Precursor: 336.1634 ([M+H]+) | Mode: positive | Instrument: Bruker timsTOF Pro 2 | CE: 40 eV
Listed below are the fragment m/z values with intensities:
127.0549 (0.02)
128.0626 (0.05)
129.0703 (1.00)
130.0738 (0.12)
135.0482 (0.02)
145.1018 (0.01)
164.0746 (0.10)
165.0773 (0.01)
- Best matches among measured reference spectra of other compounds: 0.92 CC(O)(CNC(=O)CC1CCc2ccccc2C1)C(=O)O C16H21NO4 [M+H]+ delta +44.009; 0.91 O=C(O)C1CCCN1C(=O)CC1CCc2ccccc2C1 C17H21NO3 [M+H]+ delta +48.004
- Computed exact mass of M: 335.1555
- Provide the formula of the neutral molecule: C18H25NO3S
- Formula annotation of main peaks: 164.0746 C6H14NO2S+, 129.0703 C10H9+, 128.0626 C10H8+
- Annotated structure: CC1CN(C(=O)CC2CCc3ccccc3C2)CCS(=O)(=O)C1
